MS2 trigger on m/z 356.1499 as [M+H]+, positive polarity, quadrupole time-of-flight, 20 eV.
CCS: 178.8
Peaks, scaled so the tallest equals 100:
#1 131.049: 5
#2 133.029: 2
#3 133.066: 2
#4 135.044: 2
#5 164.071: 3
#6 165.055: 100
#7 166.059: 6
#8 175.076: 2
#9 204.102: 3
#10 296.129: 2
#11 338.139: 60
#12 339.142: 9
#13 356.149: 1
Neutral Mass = 355.1420
Precursor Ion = C20H22NO5+
Fragments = 338.139 C20H20NO4+, 165.055 C9H9O3+, 131.049 C9H7O+
Neutral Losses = H2O (water) to 338.139
Formula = C20H21NO5
Rdbe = 11
Groups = carboxylic acid, amide, methoxy, benzene ring
Smiles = COc1ccc(CNC(=O)CC2CCOc3ccccc32)cc1C(=O)O
